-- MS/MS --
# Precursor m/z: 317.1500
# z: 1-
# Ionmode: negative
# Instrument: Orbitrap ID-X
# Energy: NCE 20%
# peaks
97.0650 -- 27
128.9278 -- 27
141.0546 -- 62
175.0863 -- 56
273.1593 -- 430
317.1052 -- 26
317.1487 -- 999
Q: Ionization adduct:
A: [M-H]-
Q: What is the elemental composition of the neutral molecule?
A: C17H22N2O4
Q: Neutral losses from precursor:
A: CO2 (carbon dioxide) to 273.1593
Q: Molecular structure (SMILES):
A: CC(=O)N1CCc2cc(NC(=O)CC(C)(C)CC(=O)O)ccc21
